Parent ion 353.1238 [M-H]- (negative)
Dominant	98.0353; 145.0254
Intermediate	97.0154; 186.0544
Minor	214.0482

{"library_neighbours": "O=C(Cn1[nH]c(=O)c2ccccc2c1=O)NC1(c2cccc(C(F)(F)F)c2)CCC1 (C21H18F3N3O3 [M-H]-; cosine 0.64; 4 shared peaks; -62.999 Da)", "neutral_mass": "354.1304", "formula": "C16H17F3N4O2", "groups": "amide; benzene ring; trifluoromethyl", "smiles": "FC(F)(F)c1cccc(C2(NC(=O)Cn3ncn(C)c3=O)CCC2)c1", "instrument": "Bruker timsTOF Pro 2", "collision_energy": "60 eV", "ccs": "178.7"}
